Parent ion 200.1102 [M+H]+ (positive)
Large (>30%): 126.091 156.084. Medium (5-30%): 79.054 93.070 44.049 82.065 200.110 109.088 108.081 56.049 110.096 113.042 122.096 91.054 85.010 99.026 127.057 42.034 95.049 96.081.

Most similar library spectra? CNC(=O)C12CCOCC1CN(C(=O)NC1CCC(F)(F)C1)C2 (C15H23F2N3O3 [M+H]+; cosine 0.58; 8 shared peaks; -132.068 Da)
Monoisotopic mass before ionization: 199.1031
Possible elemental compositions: C10H17NOS (-0.8 ppm), C7H15F2NO3 (+4.6 ppm)
Empirical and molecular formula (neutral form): C10H17NOS
Which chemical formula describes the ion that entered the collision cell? C10H18NOS+
Which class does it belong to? Azaspirodecane derivatives
Structure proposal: CC1OC2(CS1)CN1CCC2CC1
Proper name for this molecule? Cevimeline
Instrument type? Orbitrap ID-X
Which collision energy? 60% (normalized)
